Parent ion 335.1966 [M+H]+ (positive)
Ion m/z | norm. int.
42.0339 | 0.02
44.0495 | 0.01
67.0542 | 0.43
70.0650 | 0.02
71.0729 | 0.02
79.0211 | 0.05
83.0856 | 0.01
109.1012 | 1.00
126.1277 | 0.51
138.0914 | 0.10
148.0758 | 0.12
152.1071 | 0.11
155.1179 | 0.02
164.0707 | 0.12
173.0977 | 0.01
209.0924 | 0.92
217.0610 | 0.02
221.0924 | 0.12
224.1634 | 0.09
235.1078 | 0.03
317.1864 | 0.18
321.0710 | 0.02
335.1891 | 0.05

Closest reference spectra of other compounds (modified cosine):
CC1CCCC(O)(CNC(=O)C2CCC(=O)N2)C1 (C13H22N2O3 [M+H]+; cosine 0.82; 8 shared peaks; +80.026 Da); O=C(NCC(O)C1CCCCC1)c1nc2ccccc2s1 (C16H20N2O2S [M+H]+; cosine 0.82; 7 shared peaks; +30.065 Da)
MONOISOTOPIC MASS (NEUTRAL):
334.1893
Which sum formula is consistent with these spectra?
C18H26N2O4
Any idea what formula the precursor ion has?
C18H27N2O4+
What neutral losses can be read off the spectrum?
H2O (water) to 317.1864
Structure, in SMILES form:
COc1ccc(C)cc1NC(=O)C(=O)NCC(O)C1CCCCC1
Instrument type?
Orbitrap ID-X
Energy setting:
20% (normalized)
